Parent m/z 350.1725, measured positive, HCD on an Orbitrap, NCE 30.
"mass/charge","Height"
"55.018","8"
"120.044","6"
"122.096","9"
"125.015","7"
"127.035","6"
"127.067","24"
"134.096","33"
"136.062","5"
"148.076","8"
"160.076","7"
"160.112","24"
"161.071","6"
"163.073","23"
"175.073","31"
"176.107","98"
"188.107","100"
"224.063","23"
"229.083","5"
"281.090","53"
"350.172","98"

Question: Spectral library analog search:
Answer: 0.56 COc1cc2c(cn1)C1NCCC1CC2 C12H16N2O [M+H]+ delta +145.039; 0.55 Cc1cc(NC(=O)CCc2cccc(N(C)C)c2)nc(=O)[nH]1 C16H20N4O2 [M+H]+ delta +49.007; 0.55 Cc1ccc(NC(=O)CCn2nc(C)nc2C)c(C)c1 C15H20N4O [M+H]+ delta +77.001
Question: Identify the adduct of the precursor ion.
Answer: [M+H]+
Question: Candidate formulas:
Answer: C18H19N7O (+0.3 ppm), C20H22F3NO (-0.4 ppm), C12H26F3N3O3S (+1.5 ppm); 25 CHNOPSFCl formulas within 5 ppm
Question: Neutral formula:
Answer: C18H19N7O
